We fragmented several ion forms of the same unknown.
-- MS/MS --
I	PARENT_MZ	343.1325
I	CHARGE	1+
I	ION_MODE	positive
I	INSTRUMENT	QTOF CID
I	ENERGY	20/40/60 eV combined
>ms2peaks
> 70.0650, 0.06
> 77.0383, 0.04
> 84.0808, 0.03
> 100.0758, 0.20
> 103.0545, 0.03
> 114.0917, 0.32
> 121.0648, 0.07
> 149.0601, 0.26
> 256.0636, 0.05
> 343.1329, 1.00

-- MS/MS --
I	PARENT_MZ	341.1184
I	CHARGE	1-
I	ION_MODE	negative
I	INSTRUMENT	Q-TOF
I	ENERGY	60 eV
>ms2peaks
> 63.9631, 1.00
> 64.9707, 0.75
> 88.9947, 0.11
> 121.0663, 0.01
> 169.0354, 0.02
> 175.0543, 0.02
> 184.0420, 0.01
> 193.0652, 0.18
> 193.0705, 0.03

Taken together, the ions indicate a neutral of 342.1252 from 343.1325 as [M+H]+, 342.1257 from 341.1184 as [M-H]-.
Which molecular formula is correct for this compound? C15H22N2O5S. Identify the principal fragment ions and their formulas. from the [M-H]- precursor, 193.0652 C6H13N2O3S-; 88.9947 C2H3NOS-; 64.9707 HO2S-; 63.9631 O2S-. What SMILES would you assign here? Cc1cc(C(=O)O)cc(S(=O)(=O)NCCN2CCOCC2)c1C.
